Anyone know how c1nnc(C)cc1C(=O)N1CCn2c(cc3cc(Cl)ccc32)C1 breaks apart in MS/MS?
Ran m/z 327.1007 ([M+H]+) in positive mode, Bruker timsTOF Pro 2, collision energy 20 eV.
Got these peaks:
mass|norm. int.
95.061|89
123.056|40
176.082|3
205.053|100
327.101|99
Collision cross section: 184.4
